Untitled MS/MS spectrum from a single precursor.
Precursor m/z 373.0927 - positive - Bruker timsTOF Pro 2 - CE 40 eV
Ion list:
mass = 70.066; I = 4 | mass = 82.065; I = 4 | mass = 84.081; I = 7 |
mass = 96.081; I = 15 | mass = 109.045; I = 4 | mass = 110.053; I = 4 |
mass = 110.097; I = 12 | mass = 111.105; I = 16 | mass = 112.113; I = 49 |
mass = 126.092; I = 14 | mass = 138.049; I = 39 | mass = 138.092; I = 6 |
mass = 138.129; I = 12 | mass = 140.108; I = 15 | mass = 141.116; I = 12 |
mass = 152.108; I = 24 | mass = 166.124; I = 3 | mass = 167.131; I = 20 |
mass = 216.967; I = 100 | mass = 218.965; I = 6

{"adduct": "[M+H]+", "neutral_mass": "372.0849", "diagnostic_ions": "84.081 = tetrahydropyridinium (piperidine type)", "formula": "C16H22BrFN2O2", "rdbe": "6", "groups": "amide, primary amine, benzene ring, piperidine, aryl fluoride, aryl bromide", "smiles": "CC(Oc1ccc(F)cc1Br)C(=O)N1CCCC(C(C)N)C1"}
